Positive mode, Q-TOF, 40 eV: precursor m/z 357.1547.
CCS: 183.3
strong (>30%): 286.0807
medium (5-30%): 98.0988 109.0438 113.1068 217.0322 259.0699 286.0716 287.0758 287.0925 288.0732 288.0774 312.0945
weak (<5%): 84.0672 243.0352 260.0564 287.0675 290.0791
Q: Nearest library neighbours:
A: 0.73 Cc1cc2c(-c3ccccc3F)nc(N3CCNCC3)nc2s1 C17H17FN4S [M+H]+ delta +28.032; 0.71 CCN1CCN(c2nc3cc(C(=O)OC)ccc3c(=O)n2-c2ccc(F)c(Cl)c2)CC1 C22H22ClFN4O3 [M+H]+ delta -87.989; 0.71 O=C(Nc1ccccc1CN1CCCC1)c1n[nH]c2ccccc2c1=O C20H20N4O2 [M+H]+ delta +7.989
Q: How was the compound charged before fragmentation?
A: [M+H]+
Q: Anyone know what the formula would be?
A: C19H21FN4S
Q: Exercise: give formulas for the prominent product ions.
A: 312.0945 C17H15FN3S+, 286.0807 C15H13FN3S+, 113.1068 C6H13N2+, 109.0438 C7H6F+
Q: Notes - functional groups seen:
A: tertiary amine, benzene ring, piperazine, thiophene, pyrimidine, aryl fluoride
Q: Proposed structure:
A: CCN1CCN(c2ncnc3sc(C)c(-c4ccc(F)cc4)c23)CC1
